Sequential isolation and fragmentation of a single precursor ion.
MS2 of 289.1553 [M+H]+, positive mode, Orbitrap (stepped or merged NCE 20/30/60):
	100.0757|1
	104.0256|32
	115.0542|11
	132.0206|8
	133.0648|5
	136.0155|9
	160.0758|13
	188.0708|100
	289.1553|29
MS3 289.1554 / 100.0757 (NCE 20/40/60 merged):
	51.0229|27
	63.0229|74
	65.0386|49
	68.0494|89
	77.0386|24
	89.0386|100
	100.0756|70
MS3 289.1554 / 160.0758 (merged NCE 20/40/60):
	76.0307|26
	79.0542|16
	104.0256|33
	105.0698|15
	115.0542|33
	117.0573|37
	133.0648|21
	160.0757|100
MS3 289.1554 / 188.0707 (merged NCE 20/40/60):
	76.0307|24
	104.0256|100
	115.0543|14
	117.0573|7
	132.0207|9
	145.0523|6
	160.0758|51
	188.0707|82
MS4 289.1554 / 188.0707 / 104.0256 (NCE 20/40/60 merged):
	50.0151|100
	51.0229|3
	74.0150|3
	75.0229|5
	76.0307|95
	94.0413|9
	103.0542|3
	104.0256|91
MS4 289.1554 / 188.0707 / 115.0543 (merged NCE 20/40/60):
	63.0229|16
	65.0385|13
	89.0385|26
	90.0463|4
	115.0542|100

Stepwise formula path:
C16H21N2O3+, minus C11H11NO2 gives C5H10NO+
C16H21N2O3+, minus C6H11NO2 gives C10H10NO+
C16H21N2O3+, minus C5H11NO gives C11H10NO2+, minus C4H6NO gives C7H4O+
1. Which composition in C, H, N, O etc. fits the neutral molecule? C16H20N2O3
2. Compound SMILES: COC1CCN(C(=O)c2ccc(C(=O)NC3CC3)cc2)C1
